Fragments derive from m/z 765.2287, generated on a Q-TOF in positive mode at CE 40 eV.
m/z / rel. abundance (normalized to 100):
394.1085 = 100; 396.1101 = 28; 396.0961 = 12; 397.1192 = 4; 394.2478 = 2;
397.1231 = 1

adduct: [2M+Na]+
neutral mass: 371.1201
formula: C20H19ClFN3O
